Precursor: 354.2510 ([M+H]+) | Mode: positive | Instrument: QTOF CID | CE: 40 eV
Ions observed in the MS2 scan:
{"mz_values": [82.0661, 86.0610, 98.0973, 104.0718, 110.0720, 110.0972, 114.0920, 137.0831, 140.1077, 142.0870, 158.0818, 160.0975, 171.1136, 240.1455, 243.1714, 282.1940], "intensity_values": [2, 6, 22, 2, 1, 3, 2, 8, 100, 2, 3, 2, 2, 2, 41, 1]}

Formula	C17H31N5O3
Fragments	243.1714 C12H23N2O3+; 140.1077 C8H14NO+; 137.0831 C6H9N4+; 98.0973 C6H12N+; 86.0610 C4H8NO+
Smiles	C(OCC(=O)N(C)C)C1CN(Cc2ncnn2C(C)C)CC(C)(C)O1
